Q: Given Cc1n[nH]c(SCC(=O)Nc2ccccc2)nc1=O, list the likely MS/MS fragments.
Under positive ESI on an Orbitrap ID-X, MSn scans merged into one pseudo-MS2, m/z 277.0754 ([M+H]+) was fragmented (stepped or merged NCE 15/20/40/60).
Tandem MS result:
184.0175 100
69.0446 67
42.0338 42
156.0225 20
99.0010 14
106.0649 7
94.0650 7
57.9746 6
128.0276 4
44.9793 4
71.9901 4
51.0230 3
95.0490 3
77.0385 2
